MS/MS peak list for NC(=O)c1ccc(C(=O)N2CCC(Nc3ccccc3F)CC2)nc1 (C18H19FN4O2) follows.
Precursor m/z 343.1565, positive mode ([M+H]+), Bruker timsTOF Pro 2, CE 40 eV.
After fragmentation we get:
78.0346 93
121.0402 999
139.0507 103
149.0351 363
167.0455 38
178.0617 106
232.1084 69
